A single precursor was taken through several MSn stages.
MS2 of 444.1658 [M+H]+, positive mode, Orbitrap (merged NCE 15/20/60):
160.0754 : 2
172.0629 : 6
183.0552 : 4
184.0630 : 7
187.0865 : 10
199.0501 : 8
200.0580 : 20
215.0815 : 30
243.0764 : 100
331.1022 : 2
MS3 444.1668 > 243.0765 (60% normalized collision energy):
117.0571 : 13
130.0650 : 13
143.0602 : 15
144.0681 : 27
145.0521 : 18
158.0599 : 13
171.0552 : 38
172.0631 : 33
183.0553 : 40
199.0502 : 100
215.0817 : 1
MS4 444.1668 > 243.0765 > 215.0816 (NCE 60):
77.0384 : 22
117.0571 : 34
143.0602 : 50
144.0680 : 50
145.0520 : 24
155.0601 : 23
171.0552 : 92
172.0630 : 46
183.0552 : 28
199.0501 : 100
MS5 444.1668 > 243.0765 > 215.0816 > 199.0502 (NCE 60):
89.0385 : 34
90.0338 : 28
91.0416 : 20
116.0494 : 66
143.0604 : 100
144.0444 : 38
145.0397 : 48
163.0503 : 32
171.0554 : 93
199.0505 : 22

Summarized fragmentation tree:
C24H22N5O4+ -(C11H11N3O)-> C13H11N2O3+ -(CO)-> C12H11N2O2+ -(CH4)-> C11H7N2O2+
formula	C24H21N5O4
smiles	COc1ccccc1-c1ccc(=O)n(CC(=O)Nc2ccccc2-c2ccc(=O)n(C)n2)n1
